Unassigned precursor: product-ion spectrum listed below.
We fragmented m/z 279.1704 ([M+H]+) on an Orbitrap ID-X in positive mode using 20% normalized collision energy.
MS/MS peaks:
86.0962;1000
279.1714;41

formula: C15H22N2O3
smiles: c1(C)cccc(C(=O)OC)c1NC(=O)CN(CC)CC
name: Tolycaine
